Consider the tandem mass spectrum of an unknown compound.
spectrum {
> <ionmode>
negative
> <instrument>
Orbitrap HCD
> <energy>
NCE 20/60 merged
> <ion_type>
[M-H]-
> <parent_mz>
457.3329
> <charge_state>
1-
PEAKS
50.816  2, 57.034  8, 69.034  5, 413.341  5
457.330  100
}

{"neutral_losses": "CO2 (carbon dioxide) to 413.341", "formula": "C29H46O4", "rdbe": "7", "class": "Steroids and steroid derivatives / Oxosteroids", "name": "Platanic acid", "smiles": "CC(=O)C1CCC2(C(=O)O)CCC3(C)C(CCC4C5(C)CCC(O)C(C)(C)C5CCC43C)C12", "reported_from": "Melaleuca ericifolia, Melaleuca leucadendra"}
